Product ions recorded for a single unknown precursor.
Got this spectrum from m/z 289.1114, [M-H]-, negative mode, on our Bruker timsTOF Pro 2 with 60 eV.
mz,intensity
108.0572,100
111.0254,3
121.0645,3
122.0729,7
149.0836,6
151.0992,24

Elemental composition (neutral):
C14H15FN4O2
Annotation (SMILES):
Cc1nc(C2CCN(C(=O)c3ccc(F)cc3O)C2)n[nH]1
